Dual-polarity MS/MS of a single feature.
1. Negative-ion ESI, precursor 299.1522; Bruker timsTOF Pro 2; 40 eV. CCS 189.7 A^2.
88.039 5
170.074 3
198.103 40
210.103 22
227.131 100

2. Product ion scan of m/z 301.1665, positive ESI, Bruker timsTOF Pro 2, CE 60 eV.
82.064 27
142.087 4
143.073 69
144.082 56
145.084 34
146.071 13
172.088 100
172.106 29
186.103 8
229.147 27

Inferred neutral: 300.1595 from 299.1522 as [M-H]-, 300.1592 from 301.1665 as [M+H]+
Q: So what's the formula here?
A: C16H20N4O2
Q: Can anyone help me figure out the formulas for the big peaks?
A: from the [M-H]- precursor, 227.131 C13H15N4-, 210.103 C13H12N3-, 198.103 C12H12N3-, 88.039 C3H6NO2-
Q: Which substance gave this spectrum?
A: 2-methoxy-1-{4-[5-(pyridin-4-yl)-1H-pyrazol-3-yl]piperidin-1-yl}ethan-1-one
Q: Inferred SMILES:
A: COCC(=O)N1CCC(c2cc(-c3ccncc3)[nH]n2)CC1
